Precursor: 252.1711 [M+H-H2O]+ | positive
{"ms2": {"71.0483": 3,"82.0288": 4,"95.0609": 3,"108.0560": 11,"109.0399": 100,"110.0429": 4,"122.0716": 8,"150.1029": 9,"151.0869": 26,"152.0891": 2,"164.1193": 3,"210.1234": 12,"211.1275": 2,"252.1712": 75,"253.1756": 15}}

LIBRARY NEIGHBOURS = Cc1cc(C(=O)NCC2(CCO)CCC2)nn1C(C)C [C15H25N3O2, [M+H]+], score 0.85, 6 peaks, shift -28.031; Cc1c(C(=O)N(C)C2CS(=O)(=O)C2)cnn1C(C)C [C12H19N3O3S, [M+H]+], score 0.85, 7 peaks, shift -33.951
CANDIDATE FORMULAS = C13H23N3O3 (+1.7 ppm), C10H24FN3O4 (-2.6 ppm), C7H24N7O2P (+5.5 ppm), C11H20FN7 (-7.6 ppm); 8 CHNOPSFCl formulas within 10 ppm
FORMULA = C13H23N3O3
PRECURSOR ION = C13H22N3O2+
GROUPS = amide, alcohol, methoxy, pyrazole
SMILES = COCCC(CO)NC(=O)c1cnn(C(C)C)c1C
INSTRUMENT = Bruker timsTOF Pro 2
COLLISION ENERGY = 20/40/60 eV combined
CCS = 157.9
